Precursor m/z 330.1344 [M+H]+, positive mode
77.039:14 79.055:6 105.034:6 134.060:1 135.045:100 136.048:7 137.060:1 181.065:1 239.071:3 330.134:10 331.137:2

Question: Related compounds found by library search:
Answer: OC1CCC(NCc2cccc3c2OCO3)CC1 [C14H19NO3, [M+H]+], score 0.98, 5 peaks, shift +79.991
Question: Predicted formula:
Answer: C18H19NO5
Question: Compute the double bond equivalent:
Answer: 10
Question: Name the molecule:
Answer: methyl 2-{[(1,3-dioxaindan-4-yl)methyl](methyl)amino}-2-(3-hydroxyphenyl)acetate
Question: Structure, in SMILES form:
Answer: COC(=O)C(c1cccc(O)c1)N(C)Cc1cccc2c1OCO2
Question: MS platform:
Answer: Bruker timsTOF Pro 2
Question: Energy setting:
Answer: 20/40/60 eV combined
Question: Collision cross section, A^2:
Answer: 174.7
